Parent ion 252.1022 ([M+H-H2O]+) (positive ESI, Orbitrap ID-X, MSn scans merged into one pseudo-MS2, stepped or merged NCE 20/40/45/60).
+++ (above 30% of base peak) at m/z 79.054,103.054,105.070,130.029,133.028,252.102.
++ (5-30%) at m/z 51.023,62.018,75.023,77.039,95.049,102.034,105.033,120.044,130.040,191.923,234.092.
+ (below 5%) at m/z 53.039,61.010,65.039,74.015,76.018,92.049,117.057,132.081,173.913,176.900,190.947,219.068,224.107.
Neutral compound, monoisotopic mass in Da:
269.1052
Best-fit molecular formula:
C16H15NO3
Formula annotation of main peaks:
133.028 C8H5O2+, 130.029 C8H4NO+, 105.070 C8H9+, 103.054 C8H7+, 79.054 C6H7+
Annotation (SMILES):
Cc1cccc(C)c1NC(=O)c1ccccc1C(=O)O
Compound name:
Ftaxilide
